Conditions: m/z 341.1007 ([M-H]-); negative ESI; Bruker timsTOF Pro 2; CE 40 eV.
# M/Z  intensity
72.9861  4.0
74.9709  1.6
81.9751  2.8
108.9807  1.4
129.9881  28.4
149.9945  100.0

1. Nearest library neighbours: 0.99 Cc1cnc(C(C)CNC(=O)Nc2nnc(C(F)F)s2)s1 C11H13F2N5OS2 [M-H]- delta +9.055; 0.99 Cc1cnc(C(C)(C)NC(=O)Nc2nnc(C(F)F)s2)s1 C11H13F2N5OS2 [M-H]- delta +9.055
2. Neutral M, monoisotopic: 342.1074
3. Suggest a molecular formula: C13H16F2N6OS
4. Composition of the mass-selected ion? C13H15F2N6OS-
5. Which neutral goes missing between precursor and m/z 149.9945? C10H13N3O
6. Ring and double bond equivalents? 8
7. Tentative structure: Cc1c(NC(=O)Nc2nnc(C(F)F)s2)cnn1C1CCCC1
